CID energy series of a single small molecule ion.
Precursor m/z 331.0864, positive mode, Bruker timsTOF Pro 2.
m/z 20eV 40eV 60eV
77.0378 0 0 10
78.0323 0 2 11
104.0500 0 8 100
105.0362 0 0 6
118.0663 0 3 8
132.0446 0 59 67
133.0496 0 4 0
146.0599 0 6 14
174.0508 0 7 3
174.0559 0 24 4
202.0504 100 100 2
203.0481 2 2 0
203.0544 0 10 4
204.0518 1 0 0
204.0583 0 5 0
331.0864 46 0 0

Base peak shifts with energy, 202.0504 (C11H8NO3+) first, then 104.0500 (C7H6N+) at the top of the ramp.
ADDUCT	[M+H]+
FRAGMENTS	202.0504 C11H8NO3+; 174.0559 C10H8NO2+; 146.0599 C9H8NO+; 132.0446 C8H6NO+; 104.0500 C7H6N+
FORMULA	C15H14N4O3S
SMILES	CCc1nnc(NC(=O)c2cccc(N3C(=O)CCC3=O)c2)s1
